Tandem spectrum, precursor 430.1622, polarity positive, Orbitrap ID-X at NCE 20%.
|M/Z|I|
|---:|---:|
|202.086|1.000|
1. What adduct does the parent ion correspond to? [M+H]+
2. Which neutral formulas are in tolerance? C22H19N7O3 (0.0 ppm), C22H24F5NS (-0.1 ppm), C14H28F4NO7P (+2.3 ppm), C11H21F6N7O4 (-2.3 ppm), C12H25FN7O7P (+2.8 ppm); 83 CHNOPSFCl formulas within 5 ppm
3. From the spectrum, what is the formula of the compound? C22H19N7O3
4. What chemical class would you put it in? Azoles / Oxazoles
5. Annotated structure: n1ccccc1-c1noc(-c2nnn(Cc3nc(-c4ccccc4OC)oc3C)c2C)n1
